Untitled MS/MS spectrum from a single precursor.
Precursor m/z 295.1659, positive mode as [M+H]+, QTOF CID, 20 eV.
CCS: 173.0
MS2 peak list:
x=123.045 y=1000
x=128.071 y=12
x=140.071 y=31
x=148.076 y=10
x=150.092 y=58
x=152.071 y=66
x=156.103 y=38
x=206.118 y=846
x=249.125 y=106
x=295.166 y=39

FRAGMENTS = 249.125 C13H17N2O3+; 206.118 C12H16NO2+; 152.071 C8H10NO2+; 150.092 C9H12NO+; 123.045 C7H7O2+
FORMULA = C15H22N2O4
RDBE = 6
SMILES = CCOC(=O)NC(CNC(=O)c1ccc(CC)o1)C1CC1
